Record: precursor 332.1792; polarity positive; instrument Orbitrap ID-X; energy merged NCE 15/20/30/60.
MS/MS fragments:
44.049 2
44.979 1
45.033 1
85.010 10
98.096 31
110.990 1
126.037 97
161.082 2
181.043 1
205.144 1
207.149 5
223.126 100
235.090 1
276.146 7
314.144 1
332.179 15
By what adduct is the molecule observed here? [M+H]+
Write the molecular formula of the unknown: C18H25N3OS
Which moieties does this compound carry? tertiary amine, pyridine, piperidine, thiazole
Assigned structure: Cc1cc(OCC2CCCN(Cc3sc(C)nc3C)C2)ccn1
